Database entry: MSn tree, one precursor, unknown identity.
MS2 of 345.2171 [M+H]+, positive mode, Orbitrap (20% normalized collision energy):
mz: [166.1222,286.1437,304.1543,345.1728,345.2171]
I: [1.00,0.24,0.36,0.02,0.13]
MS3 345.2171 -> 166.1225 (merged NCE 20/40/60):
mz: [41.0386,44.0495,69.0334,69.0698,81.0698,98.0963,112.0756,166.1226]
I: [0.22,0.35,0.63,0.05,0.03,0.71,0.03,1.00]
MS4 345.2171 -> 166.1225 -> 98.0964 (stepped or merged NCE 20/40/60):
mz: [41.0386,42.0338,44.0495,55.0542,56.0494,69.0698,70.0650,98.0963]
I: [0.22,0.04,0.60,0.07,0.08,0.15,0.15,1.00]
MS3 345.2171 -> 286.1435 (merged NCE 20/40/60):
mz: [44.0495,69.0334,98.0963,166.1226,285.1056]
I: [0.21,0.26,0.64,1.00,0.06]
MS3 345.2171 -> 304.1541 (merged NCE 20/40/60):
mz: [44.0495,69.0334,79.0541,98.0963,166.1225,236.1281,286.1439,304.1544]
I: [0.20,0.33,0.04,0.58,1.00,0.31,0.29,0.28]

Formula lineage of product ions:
C20H29N2O3+ -(C10H13NO2)-> C10H16NO+ -(C4H4O)-> C6H12N+
C20H29N2O3+ -(C3H9N)-> C17H20NO3+
Q: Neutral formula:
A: C20H28N2O3
Q: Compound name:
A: 4-[(1-CYCLOPROPANECARBONYLPIPERIDIN-3-YL)METHOXY]-N-(PROPAN-2-YL)BENZAMIDE
Q: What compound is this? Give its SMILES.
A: CC(C)NC(=O)c1ccc(OCC2CCCN(C(=O)C3CC3)C2)cc1
